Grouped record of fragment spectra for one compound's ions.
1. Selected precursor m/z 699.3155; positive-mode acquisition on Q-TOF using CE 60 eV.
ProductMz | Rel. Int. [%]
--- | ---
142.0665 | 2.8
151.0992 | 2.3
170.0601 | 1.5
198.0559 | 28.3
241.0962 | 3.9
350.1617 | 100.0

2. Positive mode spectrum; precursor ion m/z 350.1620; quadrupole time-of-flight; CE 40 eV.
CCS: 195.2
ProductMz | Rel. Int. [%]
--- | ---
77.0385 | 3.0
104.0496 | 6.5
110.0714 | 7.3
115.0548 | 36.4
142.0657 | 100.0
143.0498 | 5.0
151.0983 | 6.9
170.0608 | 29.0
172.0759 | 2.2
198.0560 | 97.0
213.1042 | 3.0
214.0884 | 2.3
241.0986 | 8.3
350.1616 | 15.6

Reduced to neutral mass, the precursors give 349.1541 from 699.3155 as [2M+H]+, 349.1547 from 350.1620 as [M+H]+.
Question: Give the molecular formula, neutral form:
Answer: C19H19N5O2
Question: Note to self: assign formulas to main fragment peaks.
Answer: from the [M+H]+ precursor, 241.0986 C14H13N2O2+; 198.0560 C12H8NO2+; 170.0608 C11H8NO+; 142.0657 C10H8N+; 110.0714 C5H8N3+
Question: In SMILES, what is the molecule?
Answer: CCc1nnc2n1CCN(C(=O)c1ccnc(Oc3ccccc3)c1)C2
